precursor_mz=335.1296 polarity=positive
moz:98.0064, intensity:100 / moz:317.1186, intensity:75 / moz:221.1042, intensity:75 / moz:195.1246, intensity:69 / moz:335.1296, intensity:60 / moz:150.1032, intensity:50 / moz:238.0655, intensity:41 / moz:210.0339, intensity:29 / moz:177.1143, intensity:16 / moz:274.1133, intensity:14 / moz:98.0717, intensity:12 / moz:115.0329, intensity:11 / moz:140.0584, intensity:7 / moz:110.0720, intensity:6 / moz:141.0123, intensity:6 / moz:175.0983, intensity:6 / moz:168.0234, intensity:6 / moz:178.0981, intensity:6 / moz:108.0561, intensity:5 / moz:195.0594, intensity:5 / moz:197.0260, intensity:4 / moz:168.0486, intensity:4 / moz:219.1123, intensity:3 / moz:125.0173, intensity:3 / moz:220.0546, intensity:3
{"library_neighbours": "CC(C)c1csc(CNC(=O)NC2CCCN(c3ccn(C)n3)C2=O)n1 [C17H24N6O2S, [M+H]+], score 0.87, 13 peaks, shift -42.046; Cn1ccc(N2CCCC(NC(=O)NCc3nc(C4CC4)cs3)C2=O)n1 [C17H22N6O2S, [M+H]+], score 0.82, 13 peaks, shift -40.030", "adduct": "[M+H]+", "neutral_mass": "334.1212", "formula": "C14H18N6O2S", "fragments": "317.1186 C14H17N6OS+; 221.1042 C10H13N4O2+; 98.0064 C4H4NS+", "smiles": "Cn1ccc(N2CCCC(NC(=O)NCc3nccs3)C2=O)n1", "name": "1-[1-(1-methyl-1H-pyrazol-3-yl)-2-oxopiperidin-3-yl]-3-[(1,3-thiazol-2-yl)methyl]urea", "instrument": "Bruker timsTOF Pro 2", "collision_energy": "20/40/60 eV combined", "ccs": "167.1"}
